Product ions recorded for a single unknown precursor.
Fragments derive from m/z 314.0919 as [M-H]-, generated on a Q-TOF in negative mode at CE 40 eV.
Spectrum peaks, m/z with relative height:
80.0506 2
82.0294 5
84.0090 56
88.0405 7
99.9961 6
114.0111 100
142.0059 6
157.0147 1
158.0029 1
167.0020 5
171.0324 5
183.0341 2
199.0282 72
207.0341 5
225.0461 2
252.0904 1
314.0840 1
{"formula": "C13H18ClN3O4", "groups": "carboxylic acid, amide, alcohol, tertiary amine, pyrrolidine, aryl chloride", "smiles": "CN(CC(=O)O)C1CN(C(=O)c2cc(Cl)cn2C)CC1O", "name": "2-{[(4R)-1-(4-chloro-1-methyl-1H-pyrrole-2-carbonyl)-4-hydroxypyrrolidin-3-yl](methyl)amino}acetic acid"}
